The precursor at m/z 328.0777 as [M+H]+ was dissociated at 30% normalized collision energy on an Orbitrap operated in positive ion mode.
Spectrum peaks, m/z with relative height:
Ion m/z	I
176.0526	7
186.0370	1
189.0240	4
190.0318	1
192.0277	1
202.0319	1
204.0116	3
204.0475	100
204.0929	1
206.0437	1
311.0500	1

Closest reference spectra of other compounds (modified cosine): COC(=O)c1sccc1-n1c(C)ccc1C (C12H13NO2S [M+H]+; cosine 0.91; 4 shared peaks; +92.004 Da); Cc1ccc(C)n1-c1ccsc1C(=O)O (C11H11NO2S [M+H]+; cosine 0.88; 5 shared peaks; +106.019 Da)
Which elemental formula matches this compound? C13H17N3O3S2
Translate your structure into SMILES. s1ccc(C(=O)NCCS(N)(=O)=O)c1-n1c(C)ccc1C
